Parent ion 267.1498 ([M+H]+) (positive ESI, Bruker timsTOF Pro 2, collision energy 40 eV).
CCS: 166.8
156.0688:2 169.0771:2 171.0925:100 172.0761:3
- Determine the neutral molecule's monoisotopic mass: 266.1419
- Formula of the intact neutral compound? C17H18N2O
- Ion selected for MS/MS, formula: C17H19N2O+
- Top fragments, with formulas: 172.0761 C11H10NO+, 171.0925 C11H11N2+
- Structural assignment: CC1CC(C(=O)Nc2ccncc2-c2ccccc2)C1
